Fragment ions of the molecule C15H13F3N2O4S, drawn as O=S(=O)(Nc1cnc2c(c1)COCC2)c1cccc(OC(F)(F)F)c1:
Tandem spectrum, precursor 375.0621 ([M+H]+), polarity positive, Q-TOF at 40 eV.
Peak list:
375.0631:14 345.0520:2 150.0799:100 120.0690:20 93.0578:13
